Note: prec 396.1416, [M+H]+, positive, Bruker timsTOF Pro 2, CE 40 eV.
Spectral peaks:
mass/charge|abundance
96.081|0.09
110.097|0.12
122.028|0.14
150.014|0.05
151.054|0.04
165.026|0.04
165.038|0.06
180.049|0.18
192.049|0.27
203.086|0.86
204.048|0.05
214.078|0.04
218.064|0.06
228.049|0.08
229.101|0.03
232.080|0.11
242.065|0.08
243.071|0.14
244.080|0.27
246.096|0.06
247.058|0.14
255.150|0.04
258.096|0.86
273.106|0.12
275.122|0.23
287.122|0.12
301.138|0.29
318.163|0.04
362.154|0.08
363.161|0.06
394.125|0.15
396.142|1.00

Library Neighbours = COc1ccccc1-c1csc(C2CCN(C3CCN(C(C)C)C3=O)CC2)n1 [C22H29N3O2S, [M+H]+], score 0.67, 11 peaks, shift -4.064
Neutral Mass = 395.1337
Formula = C18H25N3O3S2
Fragments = 301.138 C17H21N2OS+; 258.096 C15H16NOS+; 192.049 C10H10NOS+
Smiles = COc1ccccc1-c1csc(C2CCN(CCNS(C)(=O)=O)CC2)n1
